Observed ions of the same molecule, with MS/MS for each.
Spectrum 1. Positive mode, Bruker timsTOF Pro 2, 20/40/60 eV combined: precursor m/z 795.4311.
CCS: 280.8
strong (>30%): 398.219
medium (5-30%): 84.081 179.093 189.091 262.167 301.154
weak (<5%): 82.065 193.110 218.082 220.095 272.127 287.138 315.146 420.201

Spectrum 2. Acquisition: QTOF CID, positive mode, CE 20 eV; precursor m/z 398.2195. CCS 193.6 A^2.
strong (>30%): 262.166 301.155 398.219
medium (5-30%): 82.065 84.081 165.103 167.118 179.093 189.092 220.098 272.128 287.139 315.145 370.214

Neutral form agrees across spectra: 397.2119 from 795.4311 as [2M+H]+, 397.2122 from 398.2195 as [M+H]+.
FORMULA	C21H27N5O3
FRAGMENTS	from the [M+H]+ precursor, 315.145 C16H19N4O3+; 262.166 C13H20N5O+; 189.092 C12H13O2+; 179.093 C8H11N4O+; 84.081 C5H10N+
SMILES	N1(C(=O)c2nnn(C3CCNCC3)c2C)CCCC1c1ccc2c(c1)OCCO2
NAME	4-{4-[2-(2,3-dihydro-1,4-benzodioxin-6-yl)pyrrolidine-1-carbonyl]-5-methyl-1H-1,2,3-triazol-1-yl}piperidine
